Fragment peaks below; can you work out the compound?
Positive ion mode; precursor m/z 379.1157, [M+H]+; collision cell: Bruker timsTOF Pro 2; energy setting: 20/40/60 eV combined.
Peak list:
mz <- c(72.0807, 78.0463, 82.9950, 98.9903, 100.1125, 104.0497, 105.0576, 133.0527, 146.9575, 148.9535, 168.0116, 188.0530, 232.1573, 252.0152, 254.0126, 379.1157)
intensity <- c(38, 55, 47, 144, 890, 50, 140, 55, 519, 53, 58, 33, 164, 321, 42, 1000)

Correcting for [M+H]+, the parent compound comes out at 379.1157 - 1.0073 = 378.1084 Da.
Considering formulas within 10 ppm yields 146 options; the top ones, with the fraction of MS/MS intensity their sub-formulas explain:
C15H23FN2O4S2 +0.3 ppm, 74%
C14H21F2N4O2PS -1.8 ppm, 70%
C16H22ClF2N2O2P +2.3 ppm, 66%
C18H22N2O3S2 +3.3 ppm, 84%
Assigned: C18H22N2O3S2; ppm error +3.3; rings + double bonds 9.
The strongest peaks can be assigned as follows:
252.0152 C11H10NO2S2+, loss of C7H13NO
232.1573 C14H20N2O+, loss of C4H3O2S2
168.0116 C7H6NO2S+, loss of C11H17NOS
146.9575 C4H3O2S2+, loss of C14H20N2O
105.0576 C7H7N+, loss of C11H16NO3S2
100.1125 C6H14N+, loss of C12H9NO3S2
78.0463 C6H6+, loss of C12H17N2O3S2
Putative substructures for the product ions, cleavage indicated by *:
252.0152 *Cc1ccc(NS(=O)(=O)c2cccs2)cc1
232.1573 *Nc1ccc(CC(=O)N(CC)CC(=C)C)cc1
168.0116 *Cc1ccc(NS(*)(=O)=O)cc1
146.9575 *S(=O)(=O)c1cccs1
The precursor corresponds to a C18H22N2O3S2 species with structure C=C(C)CN(CC)C(=O)Cc1ccc(NS(=O)(=O)c2cccs2)cc1.
